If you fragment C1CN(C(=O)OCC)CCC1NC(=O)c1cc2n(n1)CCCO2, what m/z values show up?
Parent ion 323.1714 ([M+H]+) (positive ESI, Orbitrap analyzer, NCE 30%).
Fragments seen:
84.0807(67%) "C5H10N+", 128.0706(37%) "C6H10NO2+", 150.0663(24%) "C7H8N3O+", 151.0503(21%) "C7H7N2O2+", 156.1020(19%) "C8H14NO2+", 169.0609(100%) "C7H9N2O3+", 233.1399(19%) "C12H17N4O+", 277.1299(46%) "C13H17N4O3+"
